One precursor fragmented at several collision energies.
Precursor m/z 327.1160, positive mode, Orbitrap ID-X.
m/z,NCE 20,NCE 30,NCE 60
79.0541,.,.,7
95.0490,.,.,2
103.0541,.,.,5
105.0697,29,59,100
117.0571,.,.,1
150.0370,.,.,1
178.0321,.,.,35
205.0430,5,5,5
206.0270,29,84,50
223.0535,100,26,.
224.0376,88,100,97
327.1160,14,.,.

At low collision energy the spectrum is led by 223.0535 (C10H11N2O2S+); at high energy, 105.0697 (C8H9+) takes over.
Note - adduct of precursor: [M+H]+. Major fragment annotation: 223.0535 C10H11N2O2S+; 206.0270 C10H8NO2S+; 178.0321 C9H8NOS+; 105.0697 C8H9+. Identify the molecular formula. C18H18N2O2S. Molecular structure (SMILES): Cc1sc2ccn(C)c(=O)c2c1C(=O)NC(C)c1ccccc1. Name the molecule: 2,5-DIMETHYL-4-OXO-N-(1-PHENYLETHYL)-4H,5H-THIENO[3,2-C]PYRIDINE-3-CARBOXAMIDE.
